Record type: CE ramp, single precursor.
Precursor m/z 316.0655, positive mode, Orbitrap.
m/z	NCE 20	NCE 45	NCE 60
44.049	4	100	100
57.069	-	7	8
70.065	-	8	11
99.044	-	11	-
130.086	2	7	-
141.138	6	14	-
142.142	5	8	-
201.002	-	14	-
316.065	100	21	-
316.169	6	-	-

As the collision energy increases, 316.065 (C12H19BrN3O2+) gives way to 44.049 (C2H6N+) as the dominant ion.
Which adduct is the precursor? [M+H]+
Candidate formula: C12H18BrN3O2
Proposed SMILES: Brc1cnn(CC2CN(CC3COCCO3)C2)c1
